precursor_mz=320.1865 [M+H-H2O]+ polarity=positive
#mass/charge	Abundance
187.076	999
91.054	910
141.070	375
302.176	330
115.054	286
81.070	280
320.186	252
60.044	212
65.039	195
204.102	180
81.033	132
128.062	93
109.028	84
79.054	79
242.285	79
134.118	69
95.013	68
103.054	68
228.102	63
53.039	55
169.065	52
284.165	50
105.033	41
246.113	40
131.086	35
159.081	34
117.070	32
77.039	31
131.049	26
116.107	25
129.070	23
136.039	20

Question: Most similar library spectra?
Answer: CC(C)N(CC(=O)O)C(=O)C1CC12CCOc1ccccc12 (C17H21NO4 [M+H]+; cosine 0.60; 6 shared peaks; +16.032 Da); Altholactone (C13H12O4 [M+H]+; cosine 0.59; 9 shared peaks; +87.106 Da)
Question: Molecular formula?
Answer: C18H27NO5
Question: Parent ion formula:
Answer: C18H26NO4+
Question: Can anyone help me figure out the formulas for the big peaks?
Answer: 302.176 C18H24NO3+, 187.076 C12H11O2+, 141.070 C11H9+, 115.054 C9H7+, 91.054 C7H7+
Question: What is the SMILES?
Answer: O=C(Cc1ccccc1)CC(O)CC(=O)NC(CO)CC(C)(C)O
Question: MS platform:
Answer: Orbitrap ID-X, MSn scans merged into one pseudo-MS2
Question: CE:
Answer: merged NCE 20/30/40/60
